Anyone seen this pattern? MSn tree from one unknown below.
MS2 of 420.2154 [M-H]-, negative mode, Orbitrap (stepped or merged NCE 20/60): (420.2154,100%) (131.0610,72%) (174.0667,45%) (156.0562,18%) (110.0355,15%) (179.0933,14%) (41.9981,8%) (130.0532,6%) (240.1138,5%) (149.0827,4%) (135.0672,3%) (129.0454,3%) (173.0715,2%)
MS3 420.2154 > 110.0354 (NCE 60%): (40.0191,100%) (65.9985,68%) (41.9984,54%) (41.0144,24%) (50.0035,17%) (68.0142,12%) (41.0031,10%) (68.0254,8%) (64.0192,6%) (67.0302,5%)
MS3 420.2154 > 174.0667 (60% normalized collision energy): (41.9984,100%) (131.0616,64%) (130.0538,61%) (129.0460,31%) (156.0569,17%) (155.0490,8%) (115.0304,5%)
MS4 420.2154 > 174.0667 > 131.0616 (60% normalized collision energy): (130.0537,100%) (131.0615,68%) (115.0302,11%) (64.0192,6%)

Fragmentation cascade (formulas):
C22H26N7O2- -(C13H18N4O)-> C9H8N3O- -(CHNO)-> C8H7N2-
FORMULA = C22H27N7O2
SMILES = Cc1nc2c(C(=O)NC3CCCN(c4cc(N5CCOCC5)ncn4)C3)cccc2[nH]1
